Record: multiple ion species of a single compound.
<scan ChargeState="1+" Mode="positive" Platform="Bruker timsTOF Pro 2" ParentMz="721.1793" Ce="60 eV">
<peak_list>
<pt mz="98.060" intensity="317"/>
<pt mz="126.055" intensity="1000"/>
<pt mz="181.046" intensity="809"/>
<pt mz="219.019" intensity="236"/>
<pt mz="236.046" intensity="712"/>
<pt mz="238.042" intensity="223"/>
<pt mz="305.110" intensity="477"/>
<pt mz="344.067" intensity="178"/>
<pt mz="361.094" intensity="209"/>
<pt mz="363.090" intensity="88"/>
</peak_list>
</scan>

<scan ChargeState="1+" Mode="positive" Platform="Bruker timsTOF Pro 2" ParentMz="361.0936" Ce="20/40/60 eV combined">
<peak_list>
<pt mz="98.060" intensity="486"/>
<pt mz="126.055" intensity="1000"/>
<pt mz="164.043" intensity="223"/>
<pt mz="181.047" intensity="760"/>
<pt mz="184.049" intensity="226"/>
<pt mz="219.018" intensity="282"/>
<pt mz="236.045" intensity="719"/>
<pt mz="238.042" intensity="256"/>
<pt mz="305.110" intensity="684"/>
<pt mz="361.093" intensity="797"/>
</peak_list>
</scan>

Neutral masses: 360.0860 from 721.1793 as [2M+H]+; 360.0863 from 361.0936 as [M+H]+.
formula	C16H16ClF3N2O2
fragments	from the [2M+H]+ precursor, 305.110 C16H15F2N2O2+, 126.055 C6H8NO2+, 98.060 C5H8NO+
smiles	O=C1CC(C(=O)NC2(c3cc(C(F)(F)F)ccc3Cl)CC2)CCN1
